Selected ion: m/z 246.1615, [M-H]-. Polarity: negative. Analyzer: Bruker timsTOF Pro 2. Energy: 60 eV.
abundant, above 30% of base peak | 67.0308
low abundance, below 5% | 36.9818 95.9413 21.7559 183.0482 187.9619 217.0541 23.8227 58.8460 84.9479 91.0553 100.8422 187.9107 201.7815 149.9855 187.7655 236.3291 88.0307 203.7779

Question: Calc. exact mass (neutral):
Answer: 247.1685
Question: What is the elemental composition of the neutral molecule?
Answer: C14H21N3O
Question: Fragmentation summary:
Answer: 67.0308 C3H3N2-
Question: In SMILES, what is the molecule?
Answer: O=C(NC1CCCCC12CCCC2)c1cc[nH]n1
